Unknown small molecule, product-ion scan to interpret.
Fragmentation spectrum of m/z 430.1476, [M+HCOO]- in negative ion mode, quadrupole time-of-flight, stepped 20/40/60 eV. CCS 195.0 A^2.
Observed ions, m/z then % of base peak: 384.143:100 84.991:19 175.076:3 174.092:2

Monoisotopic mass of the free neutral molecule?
385.1501
Parent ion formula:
C20H23F3NO6-
Key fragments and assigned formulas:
384.143 C19H21F3NO4-, 84.991 CF3O-
Propose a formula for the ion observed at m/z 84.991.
CF3O-
Detected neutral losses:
CH2O2 (formic acid from the adduct) to 384.143
Neutral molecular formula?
C19H22F3NO4
List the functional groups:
amide; benzene ring; trifluoromethyl
Which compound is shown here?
N-{4-[3-(trifluoromethoxy)phenyl]oxan-4-yl}-5-oxaspiro[2.4]heptane-1-carboxamide
Annotation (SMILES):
O=C(NC1(c2cccc(OC(F)(F)F)c2)CCOCC1)C1CC12CCOC2
